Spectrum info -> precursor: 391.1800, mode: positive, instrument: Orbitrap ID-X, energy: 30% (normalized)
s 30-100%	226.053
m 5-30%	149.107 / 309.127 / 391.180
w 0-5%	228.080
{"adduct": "[M+H]+", "candidate_formulas": "C19H26N4O3S (+0.4 ppm), C16H30ClF3N2OS (+2.0 ppm), C16H25ClF2N6O (-4.9 ppm); 54 CHNOPSFCl formulas within 5 ppm", "formula": "C19H26N4O3S", "fragments": "309.127 C15H21N2O3S+; 226.053 C10H12NO3S+; 149.107 C9H13N2+", "smiles": "CCNS(=O)(=O)c1ccc(C)c(C(=O)N2CCCCC2c2ccnn2C)c1"}
